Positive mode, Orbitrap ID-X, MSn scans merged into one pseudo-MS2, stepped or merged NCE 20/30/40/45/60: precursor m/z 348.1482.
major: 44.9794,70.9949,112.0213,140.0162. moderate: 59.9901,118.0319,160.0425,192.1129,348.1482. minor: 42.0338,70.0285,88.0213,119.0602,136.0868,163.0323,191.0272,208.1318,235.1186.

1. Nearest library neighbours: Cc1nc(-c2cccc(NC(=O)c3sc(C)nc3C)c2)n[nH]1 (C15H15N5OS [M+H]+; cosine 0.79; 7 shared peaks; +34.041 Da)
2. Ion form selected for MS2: [M+H]+
3. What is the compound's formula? C16H21N5O2S
4. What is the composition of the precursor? C16H22N5O2S+
5. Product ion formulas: 192.1129 C10H14N3O+; 140.0162 C6H6NOS+; 112.0213 C5H6NS+
6. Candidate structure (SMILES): Cc1cc(CNC(=O)c2sc(C)nc2C)nc(N2CCOCC2)n1
